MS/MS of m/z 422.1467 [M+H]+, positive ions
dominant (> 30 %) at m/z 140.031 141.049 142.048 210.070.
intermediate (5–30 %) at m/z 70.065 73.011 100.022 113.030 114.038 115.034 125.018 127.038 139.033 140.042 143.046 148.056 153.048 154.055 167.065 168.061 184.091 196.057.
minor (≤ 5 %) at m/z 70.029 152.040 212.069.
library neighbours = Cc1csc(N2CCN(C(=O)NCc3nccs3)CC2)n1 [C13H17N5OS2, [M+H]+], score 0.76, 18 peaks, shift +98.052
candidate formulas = C19H21F2N5O2S (+2.4 ppm), C20H23NO9 (+5.1 ppm), C22H23F3NO2P (-5.8 ppm), C11H20ClF4N9O2 (+7.0 ppm); 178 CHNOPSFCl formulas within 10 ppm
formula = C19H21F2N5O2S
diagnostic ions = 70.065 = pyrrolinium (proline/pyrrolidine immonium)
smiles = Cc1csc(N2CCN(C(=O)NC3CCN(c4c(F)cccc4F)C3=O)CC2)n1
instrument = Bruker timsTOF Pro 2
collision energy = 60 eV
ccs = 186.7
